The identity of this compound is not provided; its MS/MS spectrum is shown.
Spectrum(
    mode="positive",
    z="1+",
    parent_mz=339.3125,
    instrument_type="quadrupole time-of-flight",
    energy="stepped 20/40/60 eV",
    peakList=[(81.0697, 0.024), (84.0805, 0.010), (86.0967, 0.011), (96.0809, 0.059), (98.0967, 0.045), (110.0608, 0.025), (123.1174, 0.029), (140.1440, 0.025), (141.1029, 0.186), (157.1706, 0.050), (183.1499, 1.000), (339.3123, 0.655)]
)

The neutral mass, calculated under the [M+H]+ assumption, is 339.3125 - 1.0073 = 338.3052 Da.
Exam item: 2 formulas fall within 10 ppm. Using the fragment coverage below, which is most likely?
C19H38N4O +2.0 ppm, 98%
C12H35FN10 +6.5 ppm, 4%
C19H38N4O accounts for m/z 141.1029 as C7H13N2O+, something the runner-up C12H35FN10 cannot do.
The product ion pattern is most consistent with C19H38N4O (mass error +2.0 ppm, RDBE 3).
Interpretation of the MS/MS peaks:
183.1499 C10H19N2O+, loss of C9H20N2
157.1706 C9H21N2+, loss of C10H18N2O
141.1029 C7H13N2O+, loss of C12H26N2
98.0967 C6H12N+, loss of C13H27N3O
96.0809 C6H10N+, loss of C13H29N3O
We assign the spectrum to 3-{[1-(propan-2-yl)piperidin-3-yl]methyl}-1-(2,2,6,6-tetramethylpiperidin-4-yl)urea, formula C19H38N4O, SMILES CC(C)N1CCCC(CNC(=O)NC2CC(C)(C)NC(C)(C)C2)C1.
